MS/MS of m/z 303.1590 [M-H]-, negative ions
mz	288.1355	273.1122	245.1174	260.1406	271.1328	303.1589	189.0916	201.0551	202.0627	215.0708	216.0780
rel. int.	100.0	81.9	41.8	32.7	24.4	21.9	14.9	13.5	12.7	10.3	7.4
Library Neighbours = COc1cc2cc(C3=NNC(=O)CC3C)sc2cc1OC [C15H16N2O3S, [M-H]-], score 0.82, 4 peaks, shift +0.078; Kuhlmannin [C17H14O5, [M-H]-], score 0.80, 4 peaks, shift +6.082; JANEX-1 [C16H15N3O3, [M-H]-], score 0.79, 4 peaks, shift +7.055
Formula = C18H24O4
Fragments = 288.1355 C17H20O4-; 273.1122 C16H17O4-; 271.1328 C17H19O3-; 260.1406 C16H20O3-; 245.1174 C15H17O3-; 202.0627 C12H10O3-; 201.0551 C12H9O3-; 189.0916 C12H13O2-
Neutral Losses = CH3 (a methyl radical) to 288.1355, CH4O (methanol) to 271.1328
Rdbe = 7
Groups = ketone, phenol, alcohol, methoxy, benzene ring
Smiles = COc1cc2c(cc1O)C1(C)CCC(O)C(C)(C)C1CC2=O
Name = 2,6-dihydroxy-7-methoxy-1,1,4a-trimethyl-3,4,10,10a-tetrahydro-2H-phenanthren-9-one
Reported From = Azadirachta indica
Instrument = Orbitrap ID-X
Collision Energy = NCE 60%
